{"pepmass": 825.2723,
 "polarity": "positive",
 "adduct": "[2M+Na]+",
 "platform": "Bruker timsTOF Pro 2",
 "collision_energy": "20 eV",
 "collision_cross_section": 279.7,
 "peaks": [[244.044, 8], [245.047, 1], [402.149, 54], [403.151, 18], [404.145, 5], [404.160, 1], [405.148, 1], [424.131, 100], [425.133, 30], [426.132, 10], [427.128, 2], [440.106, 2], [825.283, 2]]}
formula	C20H23N3O4S
